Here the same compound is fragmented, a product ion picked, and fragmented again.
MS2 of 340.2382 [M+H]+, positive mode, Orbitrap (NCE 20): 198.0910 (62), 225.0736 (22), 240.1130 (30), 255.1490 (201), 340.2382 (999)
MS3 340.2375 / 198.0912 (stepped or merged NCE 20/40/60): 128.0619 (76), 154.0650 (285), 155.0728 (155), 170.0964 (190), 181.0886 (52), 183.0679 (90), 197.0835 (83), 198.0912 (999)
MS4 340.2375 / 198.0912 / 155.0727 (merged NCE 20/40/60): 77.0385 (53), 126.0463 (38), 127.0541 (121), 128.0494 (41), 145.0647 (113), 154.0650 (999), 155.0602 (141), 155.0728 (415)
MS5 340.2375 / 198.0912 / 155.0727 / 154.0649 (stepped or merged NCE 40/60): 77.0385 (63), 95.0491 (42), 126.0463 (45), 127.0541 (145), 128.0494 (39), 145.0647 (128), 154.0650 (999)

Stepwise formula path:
C21H30N3O+, minus C8H18N2 gives C13H12NO+, minus C2H3O gives C11H9N+, minus H gives C11H8N+
Molecular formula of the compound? C21H29N3O. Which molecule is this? 2-[1-(4-METHYLPHENYL)-1H-PYRROL-2-YL]-N-[3-(PIPERIDIN-1-YL)PROPYL]ACETAMIDE. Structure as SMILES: Cc1ccc(-n2cccc2CC(=O)NCCCN2CCCCC2)cc1.
